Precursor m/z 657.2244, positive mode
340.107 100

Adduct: [2M+Na]+
Neutral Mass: 317.1176
Formula: C16H16FN3O3
Precursor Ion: C32H32F2N6NaO6+
Fragments: 340.107 C16H16FN3NaO3+
Rdbe: 10
Instrument: Bruker timsTOF Pro 2
Collision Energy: 20 eV
Ccs: 242.0
